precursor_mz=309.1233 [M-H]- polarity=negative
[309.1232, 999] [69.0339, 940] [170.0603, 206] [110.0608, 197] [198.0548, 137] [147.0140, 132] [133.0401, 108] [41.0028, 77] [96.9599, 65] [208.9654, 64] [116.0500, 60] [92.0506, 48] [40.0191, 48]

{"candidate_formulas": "C14H22F3O2P (-1.2 ppm), C10H19F5N2O3 (-3.2 ppm), C18H18N2O3 (-3.8 ppm), C9H20FN6O3P (-4.1 ppm); 22 CHNOPSFCl formulas within 5 ppm", "formula": "C18H18N2O3", "rdbe": "11", "smiles": "Cc1noc(C)c1CC(=O)NCc1ccc(-c2ccoc2)cc1", "instrument": "Orbitrap ID-X, MSn scans merged into one pseudo-MS2", "collision_energy": "NCE 20/30/40/60 merged"}
